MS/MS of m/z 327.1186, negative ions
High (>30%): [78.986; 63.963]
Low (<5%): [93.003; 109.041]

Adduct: [M-H]-
Formula: C15H21FN2O3S
Smiles: Cc1ccc(C(C)NC(=O)N2CCC(S(C)(=O)=O)C2)cc1F
Instrument: Bruker timsTOF Pro 2
Collision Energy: 60 eV
Ccs: 177.0
